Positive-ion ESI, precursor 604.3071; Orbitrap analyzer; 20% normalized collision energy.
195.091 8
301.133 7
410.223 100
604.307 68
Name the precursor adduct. [M+H]+. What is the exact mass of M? 603.2998. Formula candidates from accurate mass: C40H37N5O (0.0 ppm), C23H41F4N7O7 (-0.9 ppm), C30H46ClF3N3O2P (+5.0 ppm); 184 CHNOPSFCl formulas within 5 ppm. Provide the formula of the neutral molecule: C40H37N5O. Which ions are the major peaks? 410.223 C27H28N3O+, 301.133 C20H17N2O+, 195.091 C13H11N2+. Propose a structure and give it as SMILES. c1ccc(Cn2c(-c3ccc(OCC(C4CCNCC4)n4c(-c5ccccc5)nc5ccccc54)cc3)nc3ccccc32)cc1. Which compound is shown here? Deltarasin.
